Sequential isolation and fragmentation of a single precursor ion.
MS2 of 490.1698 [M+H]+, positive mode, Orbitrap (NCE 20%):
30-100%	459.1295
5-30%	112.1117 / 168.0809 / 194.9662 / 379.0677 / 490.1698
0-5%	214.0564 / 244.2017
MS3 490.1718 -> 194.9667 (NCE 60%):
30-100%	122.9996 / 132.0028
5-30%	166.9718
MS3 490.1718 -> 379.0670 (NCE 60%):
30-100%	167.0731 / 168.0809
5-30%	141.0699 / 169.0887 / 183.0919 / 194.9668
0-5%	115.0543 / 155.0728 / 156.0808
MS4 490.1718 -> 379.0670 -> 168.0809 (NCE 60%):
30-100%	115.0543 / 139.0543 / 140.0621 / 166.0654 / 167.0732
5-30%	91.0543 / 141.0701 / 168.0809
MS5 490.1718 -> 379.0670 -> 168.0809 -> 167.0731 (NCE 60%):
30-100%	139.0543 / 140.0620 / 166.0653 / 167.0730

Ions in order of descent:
C28H29ClN3OS+ -(C19H25N3)-> C9H4ClOS+
C28H29ClN3OS+ -(C7H13N)-> C21H16ClN2OS+ -(C9H6ClNOS)-> C12H10N+ -(H)-> C12H9N+
Formula	C28H28ClN3OS
Class	Phenylpyridines
Smiles	CNC1CCC(N(Cc2cccc(-c3ccncc3)c2)C(=O)c2sc3ccccc3c2Cl)CC1
